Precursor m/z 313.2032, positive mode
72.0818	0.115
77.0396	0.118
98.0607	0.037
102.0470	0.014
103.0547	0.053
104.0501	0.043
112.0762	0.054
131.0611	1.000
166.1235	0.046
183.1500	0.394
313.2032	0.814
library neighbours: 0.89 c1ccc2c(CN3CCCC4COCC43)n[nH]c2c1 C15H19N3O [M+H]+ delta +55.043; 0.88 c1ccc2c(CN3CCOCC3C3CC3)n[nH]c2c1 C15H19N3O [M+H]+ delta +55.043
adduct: [M+H-H2O]+
neutral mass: 330.2056
formula: C18H26N4O2
fragments: 131.0611 C8H7N2+; 77.0396 C6H5+; 72.0818 C4H10N+
diagnostic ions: 77.0396 = phenyl
smiles: COC1CNC(C(=O)NCCc2nc3ccccc3n2C(C)C)C1
instrument: Bruker timsTOF Pro 2
collision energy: 20/40/60 eV combined
ccs: 182.0
